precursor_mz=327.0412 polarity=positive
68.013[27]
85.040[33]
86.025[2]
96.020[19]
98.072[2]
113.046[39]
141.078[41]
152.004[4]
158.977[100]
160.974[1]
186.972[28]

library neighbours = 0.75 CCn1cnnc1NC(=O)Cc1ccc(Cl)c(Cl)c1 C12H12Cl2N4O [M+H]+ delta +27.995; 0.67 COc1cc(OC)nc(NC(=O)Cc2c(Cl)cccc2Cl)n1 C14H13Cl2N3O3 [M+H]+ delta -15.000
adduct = [M+H]+
candidate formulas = C13H12Cl2N4O2 (+0.6 ppm), C9H4F2N8O4 (+4.8 ppm), C8H12ClFN6O3S (-7.6 ppm); 111 CHNOPSFCl formulas within 10 ppm
formula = C13H12Cl2N4O2
smiles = CCn1nncc1C(=O)NC1COc2c1ccc(Cl)c2Cl
instrument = Bruker timsTOF Pro 2
collision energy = 40 eV
ccs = 177.3
